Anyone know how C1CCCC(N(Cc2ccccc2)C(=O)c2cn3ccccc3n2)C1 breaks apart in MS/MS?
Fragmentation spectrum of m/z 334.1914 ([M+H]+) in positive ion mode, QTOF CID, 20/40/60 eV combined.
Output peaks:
65.0387 ... 3
91.0546 ... 100 = C7H7+
117.0449 ... 4 = C7H5N2+
131.0593 ... 2
145.0400 ... 15 = C8H5N2O+
209.1077 ... 13
235.0872 ... 22 = C15H11N2O+
252.1140 ... 28 = C15H14N3O+
334.1923 ... 48 = C21H24N3O+
CCS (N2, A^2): 184.8
